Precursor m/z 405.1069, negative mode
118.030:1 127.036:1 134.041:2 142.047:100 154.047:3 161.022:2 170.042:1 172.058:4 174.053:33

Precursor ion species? [M-H]-. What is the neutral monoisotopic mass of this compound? 406.1140. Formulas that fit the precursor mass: C20H17F3N2O4 (+0.3 ppm), C12H19ClF4N6O3 (-0.4 ppm), C24H20FO3P (+1.9 ppm), C14H26F3N2O2PS2 (+4.0 ppm), C19H22ClF3O4 (-4.2 ppm); 104 CHNOPSFCl formulas within 5 ppm. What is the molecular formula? C20H17F3N2O4. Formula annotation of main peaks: 174.053 C8H7F3N-; 154.047 C8H6F2N-; 142.047 C7H6F2N-. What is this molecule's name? Tasquinimod. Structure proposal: COc1cccc2c1c(O)c(C(=O)N(C)c1ccc(C(F)(F)F)cc1)c(=O)n2C. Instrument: Orbitrap ID-X. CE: NCE 60%.
